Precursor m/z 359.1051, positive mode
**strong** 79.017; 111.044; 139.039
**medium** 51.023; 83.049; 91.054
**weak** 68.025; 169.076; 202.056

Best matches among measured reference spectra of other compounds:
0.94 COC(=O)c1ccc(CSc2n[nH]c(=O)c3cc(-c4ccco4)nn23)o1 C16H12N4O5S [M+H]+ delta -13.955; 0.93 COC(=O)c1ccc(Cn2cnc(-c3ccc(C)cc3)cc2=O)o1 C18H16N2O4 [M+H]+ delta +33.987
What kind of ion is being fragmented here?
[M+H]+
MolecularFormula:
C18H18N2O4S
Q: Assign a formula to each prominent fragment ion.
169.076 C11H9N2+, 139.039 C7H7O3+, 111.044 C6H7O2+, 91.054 C7H7+, 83.049 C5H7O+, 79.017 C5H3O+, 68.025 C4H4O+, 51.023 C4H3+
Fingerprint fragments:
91.054 = benzyl/tropylium
Best-matching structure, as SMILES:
COC(=O)c1ccc(CSc2ncc(CO)n2Cc2ccccc2)o1
Which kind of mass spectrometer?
Orbitrap ID-X
Energy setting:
NCE 60
